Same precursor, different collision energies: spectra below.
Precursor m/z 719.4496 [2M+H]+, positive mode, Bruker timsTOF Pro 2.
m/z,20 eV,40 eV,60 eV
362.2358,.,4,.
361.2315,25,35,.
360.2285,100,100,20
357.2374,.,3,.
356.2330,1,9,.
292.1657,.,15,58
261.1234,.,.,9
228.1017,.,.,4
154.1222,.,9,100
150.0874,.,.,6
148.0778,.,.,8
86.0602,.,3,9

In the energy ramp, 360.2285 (C20H30N3O3+) starts as the base peak and 154.1222 (C9H16NO+) ends as it.
Base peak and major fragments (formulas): 360.2285 C20H30N3O3+; 292.1657 C15H22N3O3+; 154.1222 C9H16NO+
Chemical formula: C20H29N3O3
Compound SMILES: CNC(=O)c1cccc(CCNC(=O)C2COCCN2C2CCCC2)c1
